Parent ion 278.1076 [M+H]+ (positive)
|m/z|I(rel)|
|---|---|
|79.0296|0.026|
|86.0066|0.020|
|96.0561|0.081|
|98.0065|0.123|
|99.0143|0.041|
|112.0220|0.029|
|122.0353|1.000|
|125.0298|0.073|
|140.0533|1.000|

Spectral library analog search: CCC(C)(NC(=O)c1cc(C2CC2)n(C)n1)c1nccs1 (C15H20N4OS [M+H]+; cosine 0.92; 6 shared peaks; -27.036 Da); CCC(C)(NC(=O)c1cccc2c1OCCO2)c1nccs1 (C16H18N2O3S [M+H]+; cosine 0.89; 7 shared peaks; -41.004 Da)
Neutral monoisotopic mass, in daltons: 277.0997
Possible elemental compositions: C12H15N5OS (+2.1 ppm), C6H18Cl2FN7 (+6.7 ppm), C7H15F4N5S (+6.8 ppm); 24 CHNOPSFCl formulas within 10 ppm
Empirical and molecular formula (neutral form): C12H15N5OS
Fragment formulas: 140.0533 C7H10NS+; 122.0353 C5H4N3O+; 96.0561 C4H6N3+
Report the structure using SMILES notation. CCC(C)(NC(=O)Nc1cccnn1)c1nccs1
Instrument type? Bruker timsTOF Pro 2
Collision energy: 40 eV
Collision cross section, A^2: 157.9
